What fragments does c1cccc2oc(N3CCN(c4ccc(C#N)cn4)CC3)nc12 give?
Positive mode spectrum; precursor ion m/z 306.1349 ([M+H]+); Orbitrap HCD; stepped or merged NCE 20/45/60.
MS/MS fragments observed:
High, > 30 %: 146.071 [C8H8N3+], 161.071 [C9H9N2O+], 172.087 [C10H10N3+], 306.134 [C17H16N5O+]
Mid, 5–30 %: 119.060 [C7H7N2+], 121.039, 134.060
Low, ≤ 5 %: 157.063 [C9H7N3+]
